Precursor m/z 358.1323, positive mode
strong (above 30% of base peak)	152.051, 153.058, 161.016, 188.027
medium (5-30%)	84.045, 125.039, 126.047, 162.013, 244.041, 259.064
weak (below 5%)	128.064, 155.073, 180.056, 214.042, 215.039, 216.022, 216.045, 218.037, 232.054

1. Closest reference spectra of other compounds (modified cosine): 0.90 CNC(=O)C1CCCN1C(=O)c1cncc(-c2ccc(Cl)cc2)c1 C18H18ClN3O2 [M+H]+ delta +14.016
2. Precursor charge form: [M+H]+
3. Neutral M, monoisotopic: 357.1244
4. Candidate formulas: C19H20ClN3O2 (+1.7 ppm), C18H20N3O3P (+2.2 ppm), C10H24N5O5PS (+4.1 ppm), C16H21ClF5N (-9.1 ppm), C10H21F2N7OS2 (+9.3 ppm); 73 CHNOPSFCl formulas within 10 ppm
5. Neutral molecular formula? C19H20ClN3O2
6. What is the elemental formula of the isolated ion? C19H21ClN3O2+
7. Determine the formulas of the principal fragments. 188.027 C11H7ClN+; 153.058 C11H7N+; 152.051 C11H6N+
8. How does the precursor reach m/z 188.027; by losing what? C8H14N2O2
9. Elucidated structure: CC(C)N1CCC(NC(=O)c2cncc(-c3ccc(Cl)cc3)c2)C1=O
10. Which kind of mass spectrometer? Bruker timsTOF Pro 2
11. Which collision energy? 60 eV
12. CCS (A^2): 198.2
